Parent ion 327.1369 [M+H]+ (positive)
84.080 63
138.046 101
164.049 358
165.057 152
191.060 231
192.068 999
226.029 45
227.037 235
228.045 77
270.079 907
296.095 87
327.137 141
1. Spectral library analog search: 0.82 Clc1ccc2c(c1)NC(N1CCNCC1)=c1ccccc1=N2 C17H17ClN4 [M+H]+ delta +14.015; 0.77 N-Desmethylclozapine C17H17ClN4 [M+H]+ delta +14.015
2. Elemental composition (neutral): C18H19ClN4
3. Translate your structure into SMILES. CN1CCN(C2=Nc3cc(Cl)ccc3Nc3ccccc32)CC1
4. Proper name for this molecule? clozapine
5. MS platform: Orbitrap ID-X, MSn scans merged into one pseudo-MS2
6. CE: stepped or merged NCE 20/30/40/60
